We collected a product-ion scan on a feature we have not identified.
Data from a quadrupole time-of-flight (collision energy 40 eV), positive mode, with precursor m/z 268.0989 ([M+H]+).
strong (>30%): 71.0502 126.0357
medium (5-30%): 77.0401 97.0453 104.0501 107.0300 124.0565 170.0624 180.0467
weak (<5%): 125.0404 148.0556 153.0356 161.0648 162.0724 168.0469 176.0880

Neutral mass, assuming [M+H]+: 268.0989 - 1.0073 = 267.0916 Da.
Mass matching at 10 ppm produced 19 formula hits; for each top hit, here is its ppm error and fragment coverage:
C13H14FNO4 +3.5 ppm, 55%
C11H11F2N5O -5.8 ppm, 46%
C7H15FN5O3P +7.4 ppm, 46%
m/z 180.0467 cannot arise from C11H11F2N5O, but from C13H14FNO4 it is readily C9H7FNO2+.
Taking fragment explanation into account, C13H14FNO4 ranks highest (+3.5 ppm; RDBE 7).
Going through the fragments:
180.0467 C9H7FNO2+, loss of C4H8O2
124.0565 C7H7FN+, loss of C6H8O4
107.0300 C7H4F+, loss of C6H11NO4
97.0453 C6H6F+, loss of C7H9NO4
71.0502 C4H7O+, loss of C9H8FNO3
Rough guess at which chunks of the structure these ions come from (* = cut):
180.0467 *C(=O)Cc1ccc(NC(*)=O)cc1F
124.0565 *Cc1ccc(N*)cc1F
107.0300 *Cc1ccc(*)cc1F
97.0453 *c1ccc(*)c(F)c1
The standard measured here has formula C13H14FNO4 and structure C1CCC(C(=O)Nc2ccc(CC(=O)O)c(F)c2)O1.
WARNING: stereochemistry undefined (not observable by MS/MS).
